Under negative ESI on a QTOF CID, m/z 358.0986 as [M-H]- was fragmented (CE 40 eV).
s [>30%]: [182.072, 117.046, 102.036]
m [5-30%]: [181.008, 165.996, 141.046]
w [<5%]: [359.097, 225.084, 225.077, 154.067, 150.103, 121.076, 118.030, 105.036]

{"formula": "C16H17N5O3S", "smiles": "N#Cc1ccccc1S(=O)(=O)N1CCCC(c2cc(C(N)=O)[nH]n2)C1"}
